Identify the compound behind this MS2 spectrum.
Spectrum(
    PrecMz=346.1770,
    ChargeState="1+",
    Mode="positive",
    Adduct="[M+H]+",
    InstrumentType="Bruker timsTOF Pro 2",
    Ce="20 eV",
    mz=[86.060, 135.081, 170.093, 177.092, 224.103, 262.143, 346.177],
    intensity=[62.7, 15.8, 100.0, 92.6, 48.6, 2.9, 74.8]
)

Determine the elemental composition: C18H23N3O4
Resolved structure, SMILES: Cc1ccc(OCCC(=O)N2CC(O)CC2c2nc(C)no2)c(C)c1
